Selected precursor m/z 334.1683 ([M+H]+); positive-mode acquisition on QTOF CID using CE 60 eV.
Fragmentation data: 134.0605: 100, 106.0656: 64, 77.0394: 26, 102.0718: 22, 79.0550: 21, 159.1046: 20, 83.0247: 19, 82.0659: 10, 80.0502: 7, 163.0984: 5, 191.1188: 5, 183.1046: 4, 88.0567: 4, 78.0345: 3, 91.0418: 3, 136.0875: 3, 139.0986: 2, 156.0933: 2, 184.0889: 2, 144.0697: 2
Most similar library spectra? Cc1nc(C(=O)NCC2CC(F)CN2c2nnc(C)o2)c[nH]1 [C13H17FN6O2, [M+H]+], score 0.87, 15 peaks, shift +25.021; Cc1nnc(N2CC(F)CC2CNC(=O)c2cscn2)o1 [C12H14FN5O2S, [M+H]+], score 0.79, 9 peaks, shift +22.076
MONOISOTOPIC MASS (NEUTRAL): 333.1601
Which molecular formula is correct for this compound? C16H20FN5O2
Ion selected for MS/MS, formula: C16H21FN5O2+
Main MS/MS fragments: 134.0605 C8H8NO+; 106.0656 C7H8N+; 102.0718 C5H9FN+
Assigned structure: Cc1ccc(CC(=O)NCC2CC(F)CN2c2nnc(C)o2)cn1
